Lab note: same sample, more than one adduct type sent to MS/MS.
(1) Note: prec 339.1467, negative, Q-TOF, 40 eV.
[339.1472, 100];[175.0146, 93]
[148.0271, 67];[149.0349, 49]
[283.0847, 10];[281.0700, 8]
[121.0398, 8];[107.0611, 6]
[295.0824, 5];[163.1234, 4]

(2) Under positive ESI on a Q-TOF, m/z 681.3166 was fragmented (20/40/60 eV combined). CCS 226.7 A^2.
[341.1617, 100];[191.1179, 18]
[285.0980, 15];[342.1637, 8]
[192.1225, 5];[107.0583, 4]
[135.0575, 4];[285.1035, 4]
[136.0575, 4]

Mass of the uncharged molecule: 340.1540 from 339.1467 as [M-H]-; 340.1547 from 681.3166 as [2M+H]+.
- Provide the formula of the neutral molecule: C18H20N4O3
- Which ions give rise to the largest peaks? from the [M-H]- precursor, 283.0847 C14H11N4O3-; 175.0146 C8H3N2O3-; 149.0349 C7H5N2O2-; 148.0271 C7H4N2O2-; 121.0398 C6H5N2O-
- Annotated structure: CC(C)Cn1ncc(C(=O)Nc2ccc3oc(=O)[nH]c3c2)c1C1CC1
